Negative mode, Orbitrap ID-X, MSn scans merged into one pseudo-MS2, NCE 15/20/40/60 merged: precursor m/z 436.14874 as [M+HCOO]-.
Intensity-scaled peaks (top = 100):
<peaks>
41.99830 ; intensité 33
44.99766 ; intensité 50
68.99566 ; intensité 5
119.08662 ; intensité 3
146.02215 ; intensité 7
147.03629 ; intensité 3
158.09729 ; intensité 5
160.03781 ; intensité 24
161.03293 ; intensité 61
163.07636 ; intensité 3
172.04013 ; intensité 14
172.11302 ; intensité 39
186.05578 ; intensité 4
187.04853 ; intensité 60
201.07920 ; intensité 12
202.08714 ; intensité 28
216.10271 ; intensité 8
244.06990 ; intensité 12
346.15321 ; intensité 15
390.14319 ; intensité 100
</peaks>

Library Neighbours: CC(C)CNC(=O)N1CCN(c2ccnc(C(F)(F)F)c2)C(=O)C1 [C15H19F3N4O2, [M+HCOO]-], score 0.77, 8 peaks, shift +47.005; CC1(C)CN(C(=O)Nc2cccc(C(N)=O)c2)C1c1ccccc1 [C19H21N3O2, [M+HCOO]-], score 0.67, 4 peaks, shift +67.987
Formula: C20H20F3N3O2
Fragments: 390.14319 C20H19F3N3O2-; 187.04853 C8H6F3N2-; 161.03293 C6H4F3N2-
Smiles: CCC(C(=O)N1CCN(c2ccnc(C(F)(F)F)c2)C(=O)C1)c1ccccc1
Name: 4-(2-Phenylbutanoyl)-1-[2-(trifluoromethyl)pyridin-4-yl]piperazin-2-one
